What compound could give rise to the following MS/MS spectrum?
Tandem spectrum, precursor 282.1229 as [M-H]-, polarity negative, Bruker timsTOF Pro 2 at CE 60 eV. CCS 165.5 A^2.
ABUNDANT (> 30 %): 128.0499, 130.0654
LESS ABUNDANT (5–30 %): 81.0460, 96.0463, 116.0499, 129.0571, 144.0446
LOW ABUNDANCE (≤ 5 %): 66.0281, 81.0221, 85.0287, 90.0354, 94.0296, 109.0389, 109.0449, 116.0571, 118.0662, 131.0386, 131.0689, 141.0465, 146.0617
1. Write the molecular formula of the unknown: C16H17N3O2
2. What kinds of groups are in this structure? amide; benzene ring; indole
3. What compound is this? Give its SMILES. Cc1noc(C)c1CNC(=O)Cc1c[nH]c2ccccc12
4. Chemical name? N-[(3,5-dimethyl-1,2-oxazol-4-yl)methyl]-2-(1H-indol-3-yl)acetamide
